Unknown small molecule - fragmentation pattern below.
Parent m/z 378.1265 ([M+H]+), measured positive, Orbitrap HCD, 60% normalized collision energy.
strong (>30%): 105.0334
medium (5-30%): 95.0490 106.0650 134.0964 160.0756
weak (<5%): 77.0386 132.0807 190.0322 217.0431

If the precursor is [M+H]+, then M = 378.1265 - 1.0073 = 377.1192 Da.
Of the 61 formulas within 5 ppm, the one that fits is C21H19N3O2S (-1.5 ppm, RDBE 14).
Top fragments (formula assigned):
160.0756 C10H10NO+, loss of C11H10N2OS
134.0964 C9H12N+, loss of C12H8N2O2S
132.0807 C9H10N+, loss of C12H10N2O2S
106.0650 C7H8N+, loss of C14H12N2O2S
105.0334 C7H5O+, loss of C14H15N3OS; benzoyl
Observed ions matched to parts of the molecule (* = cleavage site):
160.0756 *C(=O)N1CCCc2ccccc21
134.0964 *N1CCCc2ccccc21
132.0807 *N1CCCc2ccccc21
105.0334 *C(=O)c1ccccc1
Output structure c1cccc2c1CCCN2C(=O)Cc1csc(NC(=O)c2ccccc2)n1, formula C21H19N3O2S.
A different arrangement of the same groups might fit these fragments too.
